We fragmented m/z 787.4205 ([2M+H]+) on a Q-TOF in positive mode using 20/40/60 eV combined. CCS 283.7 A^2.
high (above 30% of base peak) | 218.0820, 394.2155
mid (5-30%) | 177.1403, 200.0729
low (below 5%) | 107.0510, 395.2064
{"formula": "C23H27N3O3", "precursor_ion": "C46H55N6O6+", "rdbe": "12", "smiles": "N1(c2cccc(C)c2)CCN(Cc2ccc(NC(=O)C3(C(=O)O)CC3)cc2)CC1"}
